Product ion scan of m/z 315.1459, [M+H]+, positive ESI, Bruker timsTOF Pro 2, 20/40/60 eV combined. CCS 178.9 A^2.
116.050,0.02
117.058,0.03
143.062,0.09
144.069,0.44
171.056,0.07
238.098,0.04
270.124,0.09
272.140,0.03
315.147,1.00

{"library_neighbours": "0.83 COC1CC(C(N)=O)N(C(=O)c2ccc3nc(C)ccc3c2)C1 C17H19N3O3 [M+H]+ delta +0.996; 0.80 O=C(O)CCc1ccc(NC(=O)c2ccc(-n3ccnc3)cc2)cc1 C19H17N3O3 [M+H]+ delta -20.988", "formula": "C16H18N4O3", "fragments": "270.124 C15H16N3O2+; 238.098 C14H12N3O+; 171.056 C10H7N2O+; 144.069 C9H8N2+; 143.062 C9H7N2+; 117.058 C8H7N+", "smiles": "COC1CC(C(N)=O)N(C(=O)c2ccc(-n3ccnc3)cc2)C1"}
